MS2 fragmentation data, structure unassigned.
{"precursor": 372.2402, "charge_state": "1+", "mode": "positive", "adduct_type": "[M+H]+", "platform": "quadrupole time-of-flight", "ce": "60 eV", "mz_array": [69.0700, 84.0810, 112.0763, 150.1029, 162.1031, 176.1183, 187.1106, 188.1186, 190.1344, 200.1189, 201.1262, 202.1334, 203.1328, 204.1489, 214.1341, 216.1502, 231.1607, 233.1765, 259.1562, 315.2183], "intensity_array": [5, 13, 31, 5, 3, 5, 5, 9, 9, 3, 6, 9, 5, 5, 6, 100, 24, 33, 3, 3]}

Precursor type [M+H]+; M(neutral) = 372.2402 - 1.0073 = 371.2329 Da.
Entry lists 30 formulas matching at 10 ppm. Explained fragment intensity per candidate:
C20H29N5O2 +2.2 ppm, 100%
C15H27F2N9 -7.6 ppm, 93%
C18H28F3N5 +8.7 ppm, 95%
In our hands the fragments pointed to C20H29N5O2: +2.2 ppm, RDBE 9.
The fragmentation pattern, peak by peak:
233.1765 C13H21N4+, loss of C7H9NO2
231.1607 C13H19N4+, loss of C7H11NO2
216.1502 C13H18N3+, loss of C7H12N2O2
112.0763 C6H10NO+, loss of C14H20N4O
84.0810 C5H10N+, loss of C15H20N4O2; tetrahydropyridinium (piperidine type)
Assign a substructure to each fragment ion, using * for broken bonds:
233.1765 *N1CCC(c2nccc(N3CCCC3)n2)CC1
231.1607 *N1CCC(c2nccc(N3CCCC3)n2)CC1
216.1502 *CCC(CC*)c1nccc(N2CCCC2)n1
112.0763 *C1(C)CCC(=O)NC1
It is 5-methyl-5-{4-[4-(pyrrolidin-1-yl)pyrimidin-2-yl]piperidine-1-carbonyl}piperidin-2-one, C20H29N5O2; SMILES string CC1(C(=O)N2CCC(c3nccc(N4CCCC4)n3)CC2)CCC(=O)NC1.
